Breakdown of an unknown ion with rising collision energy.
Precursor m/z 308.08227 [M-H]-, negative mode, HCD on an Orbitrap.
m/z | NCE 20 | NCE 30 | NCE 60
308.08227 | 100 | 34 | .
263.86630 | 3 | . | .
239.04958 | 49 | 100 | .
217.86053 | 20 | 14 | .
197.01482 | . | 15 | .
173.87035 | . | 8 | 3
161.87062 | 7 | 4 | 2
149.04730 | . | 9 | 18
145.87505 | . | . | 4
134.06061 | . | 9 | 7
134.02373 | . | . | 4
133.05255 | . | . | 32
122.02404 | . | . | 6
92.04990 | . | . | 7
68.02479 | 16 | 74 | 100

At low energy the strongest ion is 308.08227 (C12H14N5O3S-), but at high energy 68.02479 (C2H2N3-) outgrows it.
Fragments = 239.04958 C10H11N2O3S-; 68.02479 C2H2N3-
Formula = C12H15N5O3S
Smiles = CC(=O)Nc1ccc(S(=O)(=O)NCCn2cncn2)cc1
